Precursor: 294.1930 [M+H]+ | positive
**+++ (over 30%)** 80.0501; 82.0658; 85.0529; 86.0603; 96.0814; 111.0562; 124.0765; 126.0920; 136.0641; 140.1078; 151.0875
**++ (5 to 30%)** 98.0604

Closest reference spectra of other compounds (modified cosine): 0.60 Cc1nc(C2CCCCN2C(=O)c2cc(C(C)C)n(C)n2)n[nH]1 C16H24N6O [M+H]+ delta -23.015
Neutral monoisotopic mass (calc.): 293.1852
Q: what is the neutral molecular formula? C14H23N5O2
Exercise: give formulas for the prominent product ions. 140.1078 C8H14NO+, 136.0641 C5H6N5+, 126.0920 C7H12NO+, 124.0765 C7H10NO+, 96.0814 C6H10N+, 86.0603 C4H8NO+, 82.0658 C5H8N+, 80.0501 C5H6N+
Which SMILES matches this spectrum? CNC(C)c1cn(CC(=O)N2CCOCC2C2CC2)nn1
MS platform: Bruker timsTOF Pro 2
Which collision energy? 40 eV
Collision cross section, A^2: 180.0
